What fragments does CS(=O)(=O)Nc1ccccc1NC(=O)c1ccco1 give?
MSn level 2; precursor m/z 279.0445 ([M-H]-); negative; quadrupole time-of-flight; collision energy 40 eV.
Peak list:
strong (>30%): 78.987 133.041 171.057
medium (5-30%): 63.964 183.057 201.066
weak (<5%): 67.019 143.061
Collision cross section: 161.2
